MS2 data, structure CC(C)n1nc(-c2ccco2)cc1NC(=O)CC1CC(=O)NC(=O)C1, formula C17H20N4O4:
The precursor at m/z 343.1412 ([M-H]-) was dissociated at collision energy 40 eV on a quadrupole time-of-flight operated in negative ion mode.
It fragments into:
peak               mass               RelativeIntensity  label
===========================================================================
1                  110.0252           18                 C5H4NO2-
2                  120.0564           3                  C6H6N3-
3                  148.0511           100                C7H6N3O-
4                  190.0988           15                 C10H12N3O-
5                  284.1035           4                  C15H14N3O3-
